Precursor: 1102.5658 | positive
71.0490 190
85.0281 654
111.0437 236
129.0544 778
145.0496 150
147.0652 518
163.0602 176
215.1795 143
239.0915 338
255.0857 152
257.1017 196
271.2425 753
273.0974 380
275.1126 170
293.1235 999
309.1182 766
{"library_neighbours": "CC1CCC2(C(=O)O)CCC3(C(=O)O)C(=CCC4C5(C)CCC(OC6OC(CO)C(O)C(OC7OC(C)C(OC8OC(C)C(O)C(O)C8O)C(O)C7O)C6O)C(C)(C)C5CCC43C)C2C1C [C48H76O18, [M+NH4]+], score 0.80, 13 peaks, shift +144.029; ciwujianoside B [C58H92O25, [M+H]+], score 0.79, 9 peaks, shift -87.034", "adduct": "[M+NH4]+", "neutral_mass": "1084.5302", "formula": "C50H84O25", "fragments": "309.1182 C12H21O9+; 293.1235 C12H21O8+; 147.0652 C6H11O4+; 129.0544 C6H9O3+; 85.0281 C4H5O2+", "class": "Prenol lipids / Terpene glycosides", "np_class": "Terpenoids / Sesquiterpenoids", "groups": "alcohol, glycoside", "name": "Capsianoside ii", "smiles": "C=CC(C)(CCC=C(C)CCC=C(C)CCC=C(C)COC1OC(C)C(O)C(OC2OC(COC3OC(C)C(O)C(O)C3O)C(O)C(O)C2O)C1O)OC1OC(CO)C(O)C(O)C1OC1OC(CO)C(O)C(O)C1O", "instrument": "Orbitrap ID-X", "collision_energy": "20% (normalized)"}
